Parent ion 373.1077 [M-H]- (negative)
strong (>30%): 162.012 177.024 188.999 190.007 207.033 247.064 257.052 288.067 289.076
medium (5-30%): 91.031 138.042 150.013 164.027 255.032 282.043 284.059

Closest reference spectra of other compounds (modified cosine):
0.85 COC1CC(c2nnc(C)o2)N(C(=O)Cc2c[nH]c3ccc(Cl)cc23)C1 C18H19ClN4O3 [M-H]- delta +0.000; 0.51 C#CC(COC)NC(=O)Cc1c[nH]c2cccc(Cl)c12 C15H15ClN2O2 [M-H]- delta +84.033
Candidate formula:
C18H19ClN4O3
Which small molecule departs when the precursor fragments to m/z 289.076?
C3H4N2O
Molecular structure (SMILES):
COC1CC(c2nnc(C)o2)N(C(=O)Cc2c[nH]c3cc(Cl)ccc23)C1
Instrument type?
Bruker timsTOF Pro 2
CE:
40 eV
Collision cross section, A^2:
183.4
